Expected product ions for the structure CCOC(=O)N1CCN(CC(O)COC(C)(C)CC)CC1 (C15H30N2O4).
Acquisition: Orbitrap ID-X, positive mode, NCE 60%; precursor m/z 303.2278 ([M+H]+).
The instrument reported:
strong (>30%): 41.0384 [C3H5+] 43.0541 [C3H7+] 56.0492 [C3H6N+] 70.0648 [C4H8N+] 71.0852 [C5H11+] 99.0914 [C5H11N2+] 113.1071 [C6H13N2+] 123.0914 [C7H11N2+] 143.0813 [C6H11N2O2+] 161.1283 [C7H17N2O2+] 171.1128 [C8H15N2O2+] 230.1041
